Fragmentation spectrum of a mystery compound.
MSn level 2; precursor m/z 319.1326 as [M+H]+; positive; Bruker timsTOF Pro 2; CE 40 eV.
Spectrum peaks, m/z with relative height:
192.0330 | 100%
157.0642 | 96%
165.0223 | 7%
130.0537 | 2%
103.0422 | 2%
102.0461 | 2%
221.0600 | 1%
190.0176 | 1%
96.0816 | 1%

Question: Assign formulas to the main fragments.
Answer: 192.0330 C9H7ClN3+
Question: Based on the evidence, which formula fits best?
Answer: C16H19ClN4O
Question: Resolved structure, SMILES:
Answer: Clc1ccc(CN2CC(C3CCOC3)C2)c(-n2cncn2)c1
Question: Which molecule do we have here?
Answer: 1-(5-chloro-2-{[3-(oxolan-3-yl)azetidin-1-yl]methyl}phenyl)-1H-1,2,4-triazole
